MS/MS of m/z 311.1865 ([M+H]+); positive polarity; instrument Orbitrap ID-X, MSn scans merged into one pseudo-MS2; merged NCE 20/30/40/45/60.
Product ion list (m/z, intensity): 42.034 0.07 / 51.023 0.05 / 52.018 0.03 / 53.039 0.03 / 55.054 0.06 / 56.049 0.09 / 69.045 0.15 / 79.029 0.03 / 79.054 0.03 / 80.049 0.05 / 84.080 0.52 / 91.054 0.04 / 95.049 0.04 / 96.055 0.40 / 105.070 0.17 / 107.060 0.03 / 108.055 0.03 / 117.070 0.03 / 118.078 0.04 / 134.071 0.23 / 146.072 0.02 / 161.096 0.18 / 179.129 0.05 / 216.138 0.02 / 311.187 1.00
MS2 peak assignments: 161.096 C11H13O+; 134.071 C7H8N3+; 105.070 C8H9+; 96.055 C4H6N3+; 84.080 C5H10N+
Anything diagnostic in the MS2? 84.080 = tetrahydropyridinium (piperidine type)
Based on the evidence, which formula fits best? C18H22N4O
What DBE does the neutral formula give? 10
Which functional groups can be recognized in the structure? amide; benzene ring; piperidine; pyrimidine
2D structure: O=C(CCc1ccccc1)N1CCC(Nc2ccncn2)CC1
